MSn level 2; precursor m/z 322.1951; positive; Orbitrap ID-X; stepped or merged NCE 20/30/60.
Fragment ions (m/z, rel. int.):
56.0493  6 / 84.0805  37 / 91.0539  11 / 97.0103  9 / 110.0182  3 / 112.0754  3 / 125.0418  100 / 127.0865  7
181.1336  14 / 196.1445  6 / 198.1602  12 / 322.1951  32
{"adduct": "[M+H]+", "formula": "C17H27N3OS", "smiles": "CCc1ccc(CNC(=O)N2CCCC(N3CCCC3)C2)s1"}
